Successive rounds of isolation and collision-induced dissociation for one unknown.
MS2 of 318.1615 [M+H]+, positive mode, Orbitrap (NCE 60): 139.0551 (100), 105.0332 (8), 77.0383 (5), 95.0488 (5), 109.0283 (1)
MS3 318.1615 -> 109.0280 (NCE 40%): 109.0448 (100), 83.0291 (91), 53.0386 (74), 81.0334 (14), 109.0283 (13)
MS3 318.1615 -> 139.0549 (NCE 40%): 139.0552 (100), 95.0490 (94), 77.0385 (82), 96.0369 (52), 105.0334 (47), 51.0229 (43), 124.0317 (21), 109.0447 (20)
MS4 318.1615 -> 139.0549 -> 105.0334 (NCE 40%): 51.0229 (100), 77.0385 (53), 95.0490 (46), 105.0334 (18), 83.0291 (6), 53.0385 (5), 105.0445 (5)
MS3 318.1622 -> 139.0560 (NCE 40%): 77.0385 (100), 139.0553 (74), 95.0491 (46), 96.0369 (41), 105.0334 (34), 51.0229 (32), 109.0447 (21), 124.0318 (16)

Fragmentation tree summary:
C17H21FN3O2+ -(C9H13N3O)-> C8H8FO+ -(CH3F)-> C7H5O+
Formula: C17H20FN3O2
Smiles: COc1ccc(Cn2cc3c(n2)CC(C)(C)CNC3=O)cc1F
